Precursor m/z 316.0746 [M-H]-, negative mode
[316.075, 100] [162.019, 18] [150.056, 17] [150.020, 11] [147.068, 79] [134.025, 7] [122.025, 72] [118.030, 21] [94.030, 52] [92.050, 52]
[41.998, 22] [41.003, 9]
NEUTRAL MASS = 317.0819
CANDIDATE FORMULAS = C17H16ClNO3 (0.0 ppm), C8H20N3O6PS (+2.6 ppm), C13H17FNO5P (-3.0 ppm), C14H17ClFNO4 (-3.6 ppm), C10H13ClFN7O2 (+4.9 ppm); 30 CHNOPSFCl formulas within 5 ppm
FORMULA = C17H16ClNO3
FRAGMENTS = 147.068 C9H9NO-, 92.050 C6H6N-, 41.998 CNO-
RDBE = 10
SMILES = c1(COC(=O)c2ccc(NC(=O)CC)cc2)ccccc1Cl
NAME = 2-chlorobenzyl 4-(propionylamino)benzoate
INSTRUMENT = Orbitrap ID-X, MSn scans merged into one pseudo-MS2
COLLISION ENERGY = NCE 20/40/45/60 merged
